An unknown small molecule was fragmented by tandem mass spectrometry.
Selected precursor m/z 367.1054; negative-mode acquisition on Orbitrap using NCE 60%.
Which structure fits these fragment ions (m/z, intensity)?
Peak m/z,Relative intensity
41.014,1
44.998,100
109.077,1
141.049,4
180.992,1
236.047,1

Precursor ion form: [M+HCOO]-. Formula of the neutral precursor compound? C12H17F3N4OS. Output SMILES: FC(F)(F)c1nsc(N2CCCC(C(=O)NCCC)C2)n1.
